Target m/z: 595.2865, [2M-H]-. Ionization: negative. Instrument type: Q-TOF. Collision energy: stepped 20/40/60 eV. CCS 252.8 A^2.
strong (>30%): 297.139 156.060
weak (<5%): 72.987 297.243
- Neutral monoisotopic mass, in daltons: 298.1463
- Formula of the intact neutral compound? C13H22N4O2S
- Please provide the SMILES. CC(C)Cc1nnc(NC(=O)NC2(C)CCOCC2)s1
